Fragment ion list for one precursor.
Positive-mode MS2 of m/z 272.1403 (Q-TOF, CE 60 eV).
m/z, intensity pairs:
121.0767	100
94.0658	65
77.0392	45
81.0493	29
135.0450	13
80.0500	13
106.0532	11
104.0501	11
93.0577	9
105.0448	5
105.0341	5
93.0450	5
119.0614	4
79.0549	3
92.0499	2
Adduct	[M+H]+
Diagnostic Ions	77.0392 = phenyl
Formula	C15H17N3O2
Rdbe	9
Groups	secondary amine, benzene ring, pyrazole
Smiles	c1cc(CNC2CCCc3cn[nH]c32)c2c(c1)OCO2
